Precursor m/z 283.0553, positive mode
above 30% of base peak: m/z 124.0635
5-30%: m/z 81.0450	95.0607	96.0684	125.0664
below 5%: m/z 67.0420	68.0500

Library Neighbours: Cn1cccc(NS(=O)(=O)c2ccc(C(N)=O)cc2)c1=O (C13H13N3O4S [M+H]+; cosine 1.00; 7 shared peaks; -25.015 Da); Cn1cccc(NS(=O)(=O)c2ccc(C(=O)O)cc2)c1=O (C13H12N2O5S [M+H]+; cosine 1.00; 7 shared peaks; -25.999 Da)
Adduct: [M+H]+
Neutral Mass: 282.0474
Formula: C12H11FN2O3S
Smiles: Cn1cccc(NS(=O)(=O)c2ccc(F)cc2)c1=O
Instrument: Bruker timsTOF Pro 2
Collision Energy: 20/40/60 eV combined
Ccs: 155.2
